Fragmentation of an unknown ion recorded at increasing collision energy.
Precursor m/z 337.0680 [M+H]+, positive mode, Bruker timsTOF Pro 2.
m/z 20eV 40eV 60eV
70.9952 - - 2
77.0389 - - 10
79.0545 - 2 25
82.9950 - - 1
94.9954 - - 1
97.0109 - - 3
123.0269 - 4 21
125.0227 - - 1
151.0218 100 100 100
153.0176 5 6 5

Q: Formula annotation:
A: C15H16N2O3S2
Q: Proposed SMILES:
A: CS(=O)(=O)Nc1ccccc1NC(=O)c1cc2c(s1)CCC2
